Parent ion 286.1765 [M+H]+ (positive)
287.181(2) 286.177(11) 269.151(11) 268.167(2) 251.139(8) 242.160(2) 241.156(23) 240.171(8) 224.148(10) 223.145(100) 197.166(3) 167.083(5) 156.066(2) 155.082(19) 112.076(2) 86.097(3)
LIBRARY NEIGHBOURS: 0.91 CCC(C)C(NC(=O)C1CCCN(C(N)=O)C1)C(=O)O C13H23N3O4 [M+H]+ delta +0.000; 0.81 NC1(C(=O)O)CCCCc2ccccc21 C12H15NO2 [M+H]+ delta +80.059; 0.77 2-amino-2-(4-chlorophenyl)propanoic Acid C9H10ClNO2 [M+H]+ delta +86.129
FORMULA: C13H23N3O4
PRECURSOR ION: C13H24N3O4+
FRAGMENTS: 269.151 C13H21N2O4+; 251.139 C13H19N2O3+; 241.156 C12H21N2O3+; 240.171 C12H22N3O2+; 223.145 C12H19N2O2+; 167.083 C8H11N2O2+; 155.082 C7H11N2O2+; 86.097 C5H12N+
SMILES: CC(C)CC(NC(=O)C1CCCN(C(N)=O)C1)C(=O)O
NAME: (2R)-2-[(1-carbamoylpiperidin-3-yl)formamido]-4-methylpentanoic acid
INSTRUMENT: Bruker timsTOF Pro 2
COLLISION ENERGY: 20 eV
CCS: 168.3
